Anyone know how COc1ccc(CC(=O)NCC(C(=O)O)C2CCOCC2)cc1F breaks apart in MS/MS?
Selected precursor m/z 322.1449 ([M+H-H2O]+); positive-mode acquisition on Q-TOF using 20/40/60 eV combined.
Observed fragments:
77.039 8 C6H5+
91.054 8 C7H7+
95.050 100 C6H7O+
95.085 10 C7H11+
97.065 10 C6H9O+
139.056 29 C8H8FO+
139.075 72 C8H11O2+
168.084 12 C9H11FNO+
